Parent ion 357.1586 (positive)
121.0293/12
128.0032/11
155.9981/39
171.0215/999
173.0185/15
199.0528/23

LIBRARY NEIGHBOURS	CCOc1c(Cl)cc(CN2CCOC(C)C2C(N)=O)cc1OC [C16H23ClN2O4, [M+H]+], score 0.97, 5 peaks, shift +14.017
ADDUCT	[M+H]+
FORMULA	C17H25ClN2O4
GROUPS	amide, alcohol, methoxy, tertiary amine, benzene ring, piperidine, aryl chloride
SMILES	CCOc1c(Cl)cc(CN2CCCC(O)(CC(N)=O)C2)cc1OC
NAME	2-{1-[(3-chloro-4-ethoxy-5-methoxyphenyl)methyl]-3-hydroxypiperidin-3-yl}acetamide
INSTRUMENT	Bruker timsTOF Pro 2
COLLISION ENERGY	40 eV
CCS	185.9
